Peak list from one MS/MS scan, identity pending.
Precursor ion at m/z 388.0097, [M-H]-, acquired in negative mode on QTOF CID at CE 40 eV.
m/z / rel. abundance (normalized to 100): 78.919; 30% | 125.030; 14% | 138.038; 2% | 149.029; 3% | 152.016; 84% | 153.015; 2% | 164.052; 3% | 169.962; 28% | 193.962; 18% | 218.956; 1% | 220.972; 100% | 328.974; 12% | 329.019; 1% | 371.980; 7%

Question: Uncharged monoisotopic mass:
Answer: 389.0175
Question: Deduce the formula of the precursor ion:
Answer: C17H12BrFN3O2-
Question: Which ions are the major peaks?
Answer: 220.972 C9H6BrN2-, 152.016 C7H3FNO2-, 78.919 Br-
Question: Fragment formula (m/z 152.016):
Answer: C7H3FNO2-
Question: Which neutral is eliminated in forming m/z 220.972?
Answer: C8H6FNO2
Question: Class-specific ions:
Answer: 78.919 = bromide
Question: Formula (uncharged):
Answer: C17H13BrFN3O2
Question: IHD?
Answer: 12
Question: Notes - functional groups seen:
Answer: amide, methoxy, benzene ring, pyrazole, aryl fluoride, aryl bromide
Question: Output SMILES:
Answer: COc1cc(F)ccc1NC(=O)c1cnn(-c2ccc(Br)cc2)c1
